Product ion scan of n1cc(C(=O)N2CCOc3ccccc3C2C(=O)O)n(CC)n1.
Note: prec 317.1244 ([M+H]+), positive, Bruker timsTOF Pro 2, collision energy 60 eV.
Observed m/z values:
Less abundant: 77.0393 [C6H5+]; 93.0706 [C7H9+]; 96.0199 [C3H2N3O+]; 103.0547 [C8H7+]; 105.0339 [C7H5O+]; 107.0497 [C7H7O+]; 115.0551 [C9H7+]; 116.0505 [C8H6N+]; 120.0451 [C7H6NO+]; 121.0657 [C8H9O+]; 130.0655 [C9H8N+]; 131.0610; 146.0613 [C9H8NO+]. Abundant: 91.0551 [C7H7+]; 131.0500 [C9H7O+]; 148.0772 [C9H10NO+].
